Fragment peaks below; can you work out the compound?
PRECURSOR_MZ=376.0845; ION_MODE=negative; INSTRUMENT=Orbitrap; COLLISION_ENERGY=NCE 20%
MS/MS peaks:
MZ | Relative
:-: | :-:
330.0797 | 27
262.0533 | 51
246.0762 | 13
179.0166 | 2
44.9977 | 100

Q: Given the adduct [M+HCOO]-, what is the neutral mass? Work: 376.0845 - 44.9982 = 331.0863 Da.
With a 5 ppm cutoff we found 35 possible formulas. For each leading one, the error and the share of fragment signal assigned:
C11H18N5O3PS -1.5 ppm, 100%
C12H18ClN5O2S -2.0 ppm, 100%
C17H17NO4S -4.6 ppm, 100%
C11H16F3NO7 -4.8 ppm, 100%
Fragment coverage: C17H17NO4S equals C11H16F3NO7. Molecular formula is C17H17NO4S (-4.6 ppm, RDBE 10).
Peak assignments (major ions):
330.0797 C17H16NO4S-, loss of formic acid from the adduct (CH2O2)
262.0533 C13H12NO3S-, loss of C5H6O3
246.0762 C13H12NO4-, loss of C5H6O2S
Substructure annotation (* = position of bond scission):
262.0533 *C(O)(CNC(=O)c1cc(C)oc1C)c1ccsc1
246.0762 *C(O)(CNC(=O)c1cc(C)oc1C)c1ccco1
The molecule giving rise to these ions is Cc1cc(C(=O)NCC(O)(c2ccsc2)c2ccco2)c(C)o1 (C17H17NO4S).
